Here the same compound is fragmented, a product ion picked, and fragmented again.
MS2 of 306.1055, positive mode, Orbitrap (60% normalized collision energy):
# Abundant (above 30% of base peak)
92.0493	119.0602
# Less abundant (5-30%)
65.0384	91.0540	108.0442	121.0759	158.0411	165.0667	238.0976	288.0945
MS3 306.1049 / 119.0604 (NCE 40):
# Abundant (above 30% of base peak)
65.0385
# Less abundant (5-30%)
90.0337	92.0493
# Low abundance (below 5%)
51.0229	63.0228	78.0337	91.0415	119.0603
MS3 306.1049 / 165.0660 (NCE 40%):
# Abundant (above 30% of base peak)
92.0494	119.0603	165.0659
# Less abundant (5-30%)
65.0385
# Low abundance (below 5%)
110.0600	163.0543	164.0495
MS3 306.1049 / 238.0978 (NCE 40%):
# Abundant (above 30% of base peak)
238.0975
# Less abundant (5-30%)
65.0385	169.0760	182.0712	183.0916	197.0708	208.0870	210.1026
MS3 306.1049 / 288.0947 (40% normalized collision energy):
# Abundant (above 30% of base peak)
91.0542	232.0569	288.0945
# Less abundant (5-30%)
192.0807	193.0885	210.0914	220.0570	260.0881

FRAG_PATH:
C15H14F2N3O2+, minus C8H7F2NO2 gives C7H7N2+
C15H14F2N3O2+, minus CH2F2O gives C14H12N3O+
C15H14F2N3O2+, minus H2O gives C15H12F2N3O+
- Ion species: [M+H]+
- what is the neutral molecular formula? C15H13F2N3O2
- Assigned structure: O=C(Nc1ccc(OC(F)F)cc1)c1cc2c(nn1)CCC2
